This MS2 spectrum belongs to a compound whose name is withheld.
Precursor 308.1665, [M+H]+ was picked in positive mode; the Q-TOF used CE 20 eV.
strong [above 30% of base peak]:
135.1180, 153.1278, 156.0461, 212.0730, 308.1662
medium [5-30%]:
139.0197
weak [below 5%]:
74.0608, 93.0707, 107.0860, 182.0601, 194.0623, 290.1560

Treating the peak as [M+H]+ leaves a neutral of 308.1665 - 1.0073 = 307.1592 Da.
Elemental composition C17H22FNO3 (+2.8 ppm, RDBE 7), picked from 21 formulas within 10 ppm.
MS2 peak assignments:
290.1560 C17H21FNO2+, loss of water (H2O)
212.0730 C10H11FNO3+, loss of C7H12
156.0461 C7H7FNO2+, loss of C10H16O
153.1278 C10H17O+, loss of C7H6FNO2
139.0197 C7H4FO2+, loss of C10H19NO
107.0860 C8H11+, loss of C9H12FNO3
74.0608 C3H8NO+, loss of C14H15FO2
This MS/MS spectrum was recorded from O=C(NC1CCOC2(CCCCC2)C1)c1ccc(O)cc1F, which has the formula C17H22FNO3.
A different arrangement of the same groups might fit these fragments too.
